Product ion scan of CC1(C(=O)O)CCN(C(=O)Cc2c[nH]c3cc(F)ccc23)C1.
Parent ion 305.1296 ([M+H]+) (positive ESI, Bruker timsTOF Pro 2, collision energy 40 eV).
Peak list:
strong (>30%): 148.0561 [C9H7FN+]
medium (5-30%): 112.0759 [C6H10NO+] 84.0805 [C5H10N+] 130.0857 [C6H12NO2+]
weak (<5%): 128.0508
Collision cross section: 171.4
